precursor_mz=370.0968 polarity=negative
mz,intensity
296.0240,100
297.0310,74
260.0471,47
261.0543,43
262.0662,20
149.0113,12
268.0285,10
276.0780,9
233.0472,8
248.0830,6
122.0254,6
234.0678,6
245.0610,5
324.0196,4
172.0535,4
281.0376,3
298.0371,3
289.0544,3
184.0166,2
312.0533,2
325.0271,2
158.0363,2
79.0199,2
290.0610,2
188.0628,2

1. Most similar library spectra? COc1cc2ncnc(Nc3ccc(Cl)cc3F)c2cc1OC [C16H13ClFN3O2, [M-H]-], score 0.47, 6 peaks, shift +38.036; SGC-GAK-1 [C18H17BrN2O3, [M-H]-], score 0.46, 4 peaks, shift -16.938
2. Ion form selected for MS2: [M-H]-
3. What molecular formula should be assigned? C19H18ClN3O3
4. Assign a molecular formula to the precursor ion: C19H17ClN3O3-
5. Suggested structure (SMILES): COc1ccc(NC(=O)c2cn(C)nc2-c2ccccc2Cl)cc1OC
6. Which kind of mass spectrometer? Bruker timsTOF Pro 2
7. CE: 60 eV
8. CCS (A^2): 194.4
